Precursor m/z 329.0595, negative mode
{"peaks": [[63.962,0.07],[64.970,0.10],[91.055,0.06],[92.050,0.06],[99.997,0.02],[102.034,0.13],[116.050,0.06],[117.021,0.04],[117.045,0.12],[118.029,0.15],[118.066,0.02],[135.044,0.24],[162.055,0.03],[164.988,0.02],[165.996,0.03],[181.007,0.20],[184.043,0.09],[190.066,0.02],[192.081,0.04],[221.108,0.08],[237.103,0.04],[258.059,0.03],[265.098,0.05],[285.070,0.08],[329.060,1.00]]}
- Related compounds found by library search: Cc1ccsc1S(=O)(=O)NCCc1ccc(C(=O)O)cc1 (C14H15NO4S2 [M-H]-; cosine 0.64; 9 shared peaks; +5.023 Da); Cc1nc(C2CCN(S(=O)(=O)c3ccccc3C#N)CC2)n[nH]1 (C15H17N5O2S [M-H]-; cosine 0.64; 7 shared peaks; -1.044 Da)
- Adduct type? [M-H]-
- Anyone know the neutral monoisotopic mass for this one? 330.0674
- Provide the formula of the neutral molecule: C16H14N2O4S
- Present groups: carboxylic acid; nitrile; sulfonamide; benzene ring
- Write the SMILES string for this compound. C(#N)c1ccccc1S(=O)(=O)NCCc1cccc(C(=O)O)c1
- Instrument: Orbitrap ID-X
- Energy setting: stepped or merged NCE 20/30/60
